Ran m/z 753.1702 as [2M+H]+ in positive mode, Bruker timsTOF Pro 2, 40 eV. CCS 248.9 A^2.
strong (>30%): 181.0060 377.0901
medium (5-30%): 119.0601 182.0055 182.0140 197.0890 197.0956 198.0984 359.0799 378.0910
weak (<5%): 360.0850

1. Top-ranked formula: C14H15F3N4O3S
2. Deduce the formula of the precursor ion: C28H31F6N8O6S2+
3. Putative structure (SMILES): C1CC(NS(=O)(=O)c2c[nH]c3ncccc23)C(=O)N(CC(F)(F)F)C1
